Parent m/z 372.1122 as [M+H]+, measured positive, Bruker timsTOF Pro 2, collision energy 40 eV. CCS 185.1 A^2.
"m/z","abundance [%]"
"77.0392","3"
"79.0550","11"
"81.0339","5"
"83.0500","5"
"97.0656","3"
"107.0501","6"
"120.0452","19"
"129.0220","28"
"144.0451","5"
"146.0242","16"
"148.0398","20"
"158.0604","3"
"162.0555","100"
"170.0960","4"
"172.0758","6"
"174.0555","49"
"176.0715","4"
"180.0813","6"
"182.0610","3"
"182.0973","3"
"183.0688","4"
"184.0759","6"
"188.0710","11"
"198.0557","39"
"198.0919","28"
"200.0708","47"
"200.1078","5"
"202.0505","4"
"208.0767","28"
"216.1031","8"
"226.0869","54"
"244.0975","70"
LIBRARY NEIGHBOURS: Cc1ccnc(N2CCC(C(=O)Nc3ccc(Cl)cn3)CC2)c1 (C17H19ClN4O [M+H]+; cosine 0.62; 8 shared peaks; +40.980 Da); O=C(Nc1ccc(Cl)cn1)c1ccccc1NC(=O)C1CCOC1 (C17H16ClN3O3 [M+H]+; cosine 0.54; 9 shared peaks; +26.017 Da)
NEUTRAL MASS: 371.1037
FORMULA: C19H18ClN3O3
FRAGMENTS: 244.0975 C14H14NO3+, 226.0869 C14H12NO2+, 162.0555 C9H8NO2+
RDBE: 12
SMILES: O=C(Nc1ccc(Cl)cn1)c1ccccc1NC(=O)C1CC2CCC1O2
